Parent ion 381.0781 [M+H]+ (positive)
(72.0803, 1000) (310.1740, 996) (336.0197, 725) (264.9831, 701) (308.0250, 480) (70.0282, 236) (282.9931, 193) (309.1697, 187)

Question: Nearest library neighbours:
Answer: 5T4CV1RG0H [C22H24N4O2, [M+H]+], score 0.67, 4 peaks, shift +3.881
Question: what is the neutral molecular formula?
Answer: C16H17ClN4O3S
Question: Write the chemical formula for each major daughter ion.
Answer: 336.0197 C14H11ClN3O3S+, 264.9831 C11H6ClN2O2S+, 72.0803 C4H10N+
Question: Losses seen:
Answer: C2H7N (dimethylamine or ethylamine) to 336.0197
Question: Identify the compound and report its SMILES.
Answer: COc1ccc(Cl)c2sc(N(CCN(C)C)C(=O)c3ccno3)nc12
Question: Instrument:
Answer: Orbitrap ID-X
Question: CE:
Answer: NCE 30%
